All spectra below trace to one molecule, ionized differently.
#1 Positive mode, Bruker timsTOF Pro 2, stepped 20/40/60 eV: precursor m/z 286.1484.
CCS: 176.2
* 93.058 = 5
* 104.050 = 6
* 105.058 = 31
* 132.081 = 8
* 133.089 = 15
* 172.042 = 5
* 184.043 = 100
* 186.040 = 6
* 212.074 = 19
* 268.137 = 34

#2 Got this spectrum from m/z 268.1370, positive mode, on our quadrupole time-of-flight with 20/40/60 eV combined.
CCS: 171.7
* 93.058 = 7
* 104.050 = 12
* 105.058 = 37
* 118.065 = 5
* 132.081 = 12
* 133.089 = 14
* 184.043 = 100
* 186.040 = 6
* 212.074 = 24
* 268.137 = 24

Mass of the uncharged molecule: 285.1411 from 286.1484 as [M+H]+; 285.1403 from 268.1370 as [M+H-H2O]+.
Formula	C14H23NO3S
Fragments	from the [M+H-H2O]+ precursor, 212.074 C10H14NO2S+, 184.043 C8H10NO2S+, 133.089 C9H11N+, 132.081 C9H10N+, 105.058 C7H7N+
Smiles	CCC(C)C(C)(O)CNc1ccc(S(C)(=O)=O)cc1
